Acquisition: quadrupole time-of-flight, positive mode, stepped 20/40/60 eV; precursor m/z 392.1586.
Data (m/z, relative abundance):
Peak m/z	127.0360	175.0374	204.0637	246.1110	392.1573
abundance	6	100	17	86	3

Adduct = [M+H]+
Formula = C20H20F3N3O2
Fragments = 246.1110 C12H15F3NO+; 204.0637 C9H9F3NO+; 175.0374 C8H6F3O+
Groups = phenol, tertiary amine, benzene ring, trifluoromethyl
Smiles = C(c1nnc(-c2ccccc2)o1)N(Cc1cc(O)cc(C(F)(F)F)c1)C(C)C
